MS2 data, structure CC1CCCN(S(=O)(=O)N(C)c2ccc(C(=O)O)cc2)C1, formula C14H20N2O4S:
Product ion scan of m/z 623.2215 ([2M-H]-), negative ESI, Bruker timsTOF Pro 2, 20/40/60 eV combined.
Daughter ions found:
#Product m/z	Intensity	Ion
149.056	3
162.060	25	C6H12NO2S-
267.116	12	C13H19N2O2S-
311.107	100	C14H19N2O4S-
Ion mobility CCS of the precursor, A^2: 241.0
